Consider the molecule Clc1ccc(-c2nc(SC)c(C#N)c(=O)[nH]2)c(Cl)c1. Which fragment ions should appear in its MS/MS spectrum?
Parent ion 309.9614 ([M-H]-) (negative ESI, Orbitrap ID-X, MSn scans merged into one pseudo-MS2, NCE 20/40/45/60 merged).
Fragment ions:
57.9754 (22), 64.0063 (30), 81.9752 (13), 95.9783 (35), 263.9725 (42), 266.9418 (48), 294.9364 (61), 309.9601 (100)
